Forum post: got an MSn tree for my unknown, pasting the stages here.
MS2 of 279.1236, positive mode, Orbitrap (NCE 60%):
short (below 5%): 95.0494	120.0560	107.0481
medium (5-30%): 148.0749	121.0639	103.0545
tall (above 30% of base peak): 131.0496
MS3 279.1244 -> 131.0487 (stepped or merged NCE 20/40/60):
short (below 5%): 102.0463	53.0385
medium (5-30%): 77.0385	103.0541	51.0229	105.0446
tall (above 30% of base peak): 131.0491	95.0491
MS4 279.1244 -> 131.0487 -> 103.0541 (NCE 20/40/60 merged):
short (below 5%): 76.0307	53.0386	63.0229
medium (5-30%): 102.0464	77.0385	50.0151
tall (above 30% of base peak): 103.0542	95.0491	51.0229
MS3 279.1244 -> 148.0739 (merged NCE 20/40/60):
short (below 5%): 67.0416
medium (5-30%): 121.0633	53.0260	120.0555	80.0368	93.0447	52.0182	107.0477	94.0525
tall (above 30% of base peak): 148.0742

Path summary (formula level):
C16H15N4O+ -(C7H8N4)-> C9H7O+ -(CO)-> C8H7+
C16H15N4O+ -(C9H7O)-> C7H8N4+
Ion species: [M+H]+. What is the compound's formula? C16H14N4O. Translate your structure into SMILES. Cc1[nH]nc2ncc(NCc3ccc4occc4c3)cc12.
